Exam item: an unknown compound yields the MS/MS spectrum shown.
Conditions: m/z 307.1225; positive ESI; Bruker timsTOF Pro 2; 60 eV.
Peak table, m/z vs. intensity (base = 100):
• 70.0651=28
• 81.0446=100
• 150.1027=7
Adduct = [M+H]+
Diagnostic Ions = 70.0651 = pyrrolinium (proline/pyrrolidine immonium)
Formula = C14H18N4O2S
Rdbe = 8
Smiles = CCOC(=O)c1csc(C2CCCN2Cc2cc[nH]n2)n1
